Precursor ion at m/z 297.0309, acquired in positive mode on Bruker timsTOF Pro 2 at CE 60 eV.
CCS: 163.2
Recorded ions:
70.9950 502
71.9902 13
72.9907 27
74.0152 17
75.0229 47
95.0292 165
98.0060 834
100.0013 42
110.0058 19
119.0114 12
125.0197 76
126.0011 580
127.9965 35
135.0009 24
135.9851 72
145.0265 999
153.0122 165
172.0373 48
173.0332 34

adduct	[M+H]+
formula	C13H7F3N2OS
smiles	FC(F)(F)c1cccc(Oc2ncnc3ccsc23)c1
